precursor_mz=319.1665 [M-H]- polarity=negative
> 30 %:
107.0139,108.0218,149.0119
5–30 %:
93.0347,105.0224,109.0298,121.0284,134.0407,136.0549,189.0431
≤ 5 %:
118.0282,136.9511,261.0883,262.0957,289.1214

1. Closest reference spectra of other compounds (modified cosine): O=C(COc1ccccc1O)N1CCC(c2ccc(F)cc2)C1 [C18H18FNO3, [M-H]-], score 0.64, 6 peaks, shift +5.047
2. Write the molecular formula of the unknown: C17H24N2O4
3. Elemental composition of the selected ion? C17H23N2O4-
4. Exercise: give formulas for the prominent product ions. 109.0298 C6H5O2-, 108.0218 C6H4O2-, 107.0139 C6H3O2-
5. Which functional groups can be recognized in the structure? amide, lactam, benzene ring
6. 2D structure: CCOc1ccc(C(=O)NC2CCC(=O)N(C)C2)cc1OCC
7. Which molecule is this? 3,4-diethoxy-N-(1-methyl-6-oxopiperidin-3-yl)benzamide
8. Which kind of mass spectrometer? Bruker timsTOF Pro 2
9. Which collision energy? 60 eV
10. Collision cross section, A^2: 188.6
